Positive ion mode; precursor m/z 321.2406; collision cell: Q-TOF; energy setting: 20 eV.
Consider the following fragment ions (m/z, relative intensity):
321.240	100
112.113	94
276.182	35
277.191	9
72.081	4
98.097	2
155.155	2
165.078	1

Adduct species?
[M+H]+
Based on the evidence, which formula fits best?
C16H28N6O
Substructures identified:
amide, tertiary amine, pyrrolidine, pyrimidine
Top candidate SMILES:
O=C(c1cncnc1N)N(CCN(C)C)CC1CCCN1CC
